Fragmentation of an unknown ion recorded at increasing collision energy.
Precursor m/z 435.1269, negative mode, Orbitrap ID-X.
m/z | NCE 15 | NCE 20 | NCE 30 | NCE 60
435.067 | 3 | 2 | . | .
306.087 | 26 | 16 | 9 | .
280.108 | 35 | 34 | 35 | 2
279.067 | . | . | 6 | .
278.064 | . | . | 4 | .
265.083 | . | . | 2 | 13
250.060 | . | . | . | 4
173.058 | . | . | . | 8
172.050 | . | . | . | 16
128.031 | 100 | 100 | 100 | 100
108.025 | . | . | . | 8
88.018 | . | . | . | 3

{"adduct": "[M-H]-", "fragments": "306.087 C17H12N3O3-; 280.108 C16H14N3O2-; 172.050 C9H6N3O-", "formula": "C23H18F2N4O3", "name": "1-(2,5-Difluorophenyl)-3-(3-(4-methoxyphenyl)-2-methyl-4-oxo-3,4-dihydroquinazolin-6-yl)urea", "smiles": "COc1ccc(-n2c(C)nc3ccc(NC(=O)Nc4cc(F)ccc4F)cc3c2=O)cc1"}
